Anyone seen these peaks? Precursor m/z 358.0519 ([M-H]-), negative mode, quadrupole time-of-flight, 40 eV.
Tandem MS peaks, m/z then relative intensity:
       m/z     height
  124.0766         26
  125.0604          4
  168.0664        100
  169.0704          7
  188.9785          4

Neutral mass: 359.0594
Which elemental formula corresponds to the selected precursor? C15H17ClNO5S-
Assign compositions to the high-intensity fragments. 188.9785 C7H6ClO2S-; 168.0664 C8H10NO3-; 124.0766 C7H10NO-
The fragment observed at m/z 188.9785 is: C7H6ClO2S-
Precursor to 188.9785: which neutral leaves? C8H11NO3
Formula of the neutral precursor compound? C15H18ClNO5S
DBE: 7
Functional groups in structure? carboxylic acid; amide; sulfone; benzene ring; aryl chloride
Assigned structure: CS(=O)(=O)c1ccc(Cl)c(C(=O)NC2CCC(C(=O)O)CC2)c1
Which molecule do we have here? 4-(2-chloro-5-methanesulfonylbenzamido)cyclohexane-1-carboxylic acid
